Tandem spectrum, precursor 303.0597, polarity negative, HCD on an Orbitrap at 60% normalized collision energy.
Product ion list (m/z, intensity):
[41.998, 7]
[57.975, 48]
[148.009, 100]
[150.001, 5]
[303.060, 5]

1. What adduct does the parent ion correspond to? [M-H]-
2. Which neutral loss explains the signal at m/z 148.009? C11H7O
3. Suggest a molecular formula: C18H12N2OS
4. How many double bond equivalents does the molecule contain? 14
5. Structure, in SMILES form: O=C(Nc1nc2ccccc2s1)c1ccc2ccccc2c1
6. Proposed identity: N-(1,3-benzothiazol-2-yl)naphthalene-2-carboxamide
